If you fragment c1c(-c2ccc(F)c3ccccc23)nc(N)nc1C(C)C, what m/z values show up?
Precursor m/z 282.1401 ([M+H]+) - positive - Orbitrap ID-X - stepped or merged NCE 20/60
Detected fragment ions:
- DOMINANT (above 30% of base peak): 266.1094 [C16H13FN3+]	282.1404 [C17H17FN3+]
- INTERMEDIATE (5-30%): 225.0953	238.0779 [C14H9FN3+]	267.1172 [C16H14FN3+]
- MINOR (below 5%): 67.0289	67.0540	69.0696	70.0649	94.0649	95.0602	121.0633 [C6H7N3+]	171.0605	213.0826	239.0860 [C14H10FN3+]	250.0906 [C16H11FN2+]
